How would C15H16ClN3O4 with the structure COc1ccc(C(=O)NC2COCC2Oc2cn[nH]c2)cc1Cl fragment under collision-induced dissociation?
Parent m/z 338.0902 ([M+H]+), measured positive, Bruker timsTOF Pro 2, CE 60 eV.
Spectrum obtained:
Ion m/z,RA,ion
169.0060,100,C8H6ClO2+
125.9870,84,
111.0001,75,C6H4Cl+
77.0391,62,C6H5+
141.0104,34,C7H6ClO+
113.0159,14,C6H6Cl+
75.0235,9,C6H3+
CCS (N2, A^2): 174.8
